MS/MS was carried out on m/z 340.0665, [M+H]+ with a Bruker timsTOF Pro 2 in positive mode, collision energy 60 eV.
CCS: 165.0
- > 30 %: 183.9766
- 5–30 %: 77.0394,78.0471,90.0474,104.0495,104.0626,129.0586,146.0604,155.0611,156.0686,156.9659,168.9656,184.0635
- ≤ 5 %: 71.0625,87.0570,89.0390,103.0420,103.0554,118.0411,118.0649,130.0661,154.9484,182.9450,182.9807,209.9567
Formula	C14H18BrN3O2
Groups	lactam, urea, benzene ring, piperazine, aryl bromide
Smiles	CC(C)NC(=O)N1CCNC(=O)C1c1ccccc1Br
